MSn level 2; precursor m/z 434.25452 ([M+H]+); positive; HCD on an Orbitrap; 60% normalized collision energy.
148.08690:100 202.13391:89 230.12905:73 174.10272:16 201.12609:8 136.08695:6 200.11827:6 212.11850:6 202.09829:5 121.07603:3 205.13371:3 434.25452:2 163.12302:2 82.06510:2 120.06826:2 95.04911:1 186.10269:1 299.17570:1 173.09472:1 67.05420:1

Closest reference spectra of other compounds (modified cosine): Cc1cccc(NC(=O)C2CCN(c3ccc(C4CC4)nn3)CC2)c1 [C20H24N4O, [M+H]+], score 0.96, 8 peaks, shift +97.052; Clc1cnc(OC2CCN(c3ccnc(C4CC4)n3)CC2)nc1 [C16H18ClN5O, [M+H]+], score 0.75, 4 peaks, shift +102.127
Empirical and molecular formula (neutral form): C25H31N5O2
Compound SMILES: c1cc(C(C)=O)ccc1N1CCN(C(=O)C2CCN(c3cc4c(nn3)CCC4)CC2)CC1
Molecule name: 1-{4-[4-(1-{5H,6H,7H-cyclopenta[c]pyridazin-3-yl}piperidine-4-carbonyl)piperazin-1-yl]phenyl}ethan-1-one
